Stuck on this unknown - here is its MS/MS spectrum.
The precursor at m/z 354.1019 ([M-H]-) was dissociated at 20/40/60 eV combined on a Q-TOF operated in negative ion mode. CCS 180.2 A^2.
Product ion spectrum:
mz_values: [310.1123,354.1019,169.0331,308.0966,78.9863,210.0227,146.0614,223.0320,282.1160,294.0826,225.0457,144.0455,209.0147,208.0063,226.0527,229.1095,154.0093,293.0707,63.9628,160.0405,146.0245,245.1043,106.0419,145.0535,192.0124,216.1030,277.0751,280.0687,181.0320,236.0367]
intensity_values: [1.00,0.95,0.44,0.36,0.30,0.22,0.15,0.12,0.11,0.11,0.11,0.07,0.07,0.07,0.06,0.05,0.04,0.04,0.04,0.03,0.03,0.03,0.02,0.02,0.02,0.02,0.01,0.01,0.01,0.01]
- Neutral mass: 355.1090
- Which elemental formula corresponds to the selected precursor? C16H20NO6S-
- Formula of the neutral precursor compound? C16H21NO6S
- Predicted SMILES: Cc1ccc(S(C)(=O)=O)cc1C(=O)N(CC(=O)O)C1CCOCC1
